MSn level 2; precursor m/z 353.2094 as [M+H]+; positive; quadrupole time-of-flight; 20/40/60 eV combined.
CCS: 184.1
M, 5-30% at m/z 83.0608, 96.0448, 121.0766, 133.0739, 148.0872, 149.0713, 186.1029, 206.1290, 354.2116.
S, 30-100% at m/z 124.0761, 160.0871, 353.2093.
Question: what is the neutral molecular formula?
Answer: C19H24N6O
Question: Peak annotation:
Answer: 160.0871 C9H10N3+, 148.0872 C8H10N3+, 124.0761 C7H10NO+
Question: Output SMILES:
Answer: CCN1C(=O)CC(CNc2nc3ccccc3n2C)C1c1nccn1C
